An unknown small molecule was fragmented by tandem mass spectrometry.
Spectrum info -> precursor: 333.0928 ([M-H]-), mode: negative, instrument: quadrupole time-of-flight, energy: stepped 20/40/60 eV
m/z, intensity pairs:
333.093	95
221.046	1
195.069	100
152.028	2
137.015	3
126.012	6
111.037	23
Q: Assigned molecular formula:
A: C16H16ClFN4O
Q: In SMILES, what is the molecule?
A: O=C(Nc1ccncc1F)N1CCN(c2cccc(Cl)c2)CC1
